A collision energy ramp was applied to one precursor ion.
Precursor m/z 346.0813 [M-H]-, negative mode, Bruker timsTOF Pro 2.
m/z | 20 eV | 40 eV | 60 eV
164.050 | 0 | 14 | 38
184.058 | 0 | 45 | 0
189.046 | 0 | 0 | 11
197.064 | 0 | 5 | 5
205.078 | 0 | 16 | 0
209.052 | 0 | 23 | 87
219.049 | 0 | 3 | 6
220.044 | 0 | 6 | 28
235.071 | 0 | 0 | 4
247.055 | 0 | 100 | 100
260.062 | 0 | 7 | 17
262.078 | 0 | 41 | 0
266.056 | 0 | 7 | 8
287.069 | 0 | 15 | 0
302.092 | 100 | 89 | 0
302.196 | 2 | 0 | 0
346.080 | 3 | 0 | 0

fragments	302.092 C16H11F3N3-; 262.078 C16H9FN3-; 260.062 C16H7FN3-; 164.050 C12H6N-
formula	C17H12F3N3O2
name	2-{2-[3-(difluoromethyl)-1-methyl-1H-pyrazol-4-yl]ethenyl}-7-fluoroquinoline-4-carboxylic acid
smiles	n1(C)cc(C=Cc2cc(C(=O)O)c3ccc(F)cc3n2)c(C(F)F)n1
